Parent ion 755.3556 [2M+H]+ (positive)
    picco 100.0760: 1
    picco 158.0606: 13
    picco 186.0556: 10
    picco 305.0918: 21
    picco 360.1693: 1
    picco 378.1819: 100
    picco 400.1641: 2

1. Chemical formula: C22H23N3O3
2. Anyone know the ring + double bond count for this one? 13
3. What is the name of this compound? N-[4-(diethylcarbamoyl)phenyl]-6-methoxyquinoline-2-carboxamide
4. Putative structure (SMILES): CCN(CC)C(=O)c1ccc(NC(=O)c2ccc3cc(OC)ccc3n2)cc1
5. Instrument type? Bruker timsTOF Pro 2
6. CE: 20/40/60 eV combined
7. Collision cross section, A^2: 279.9
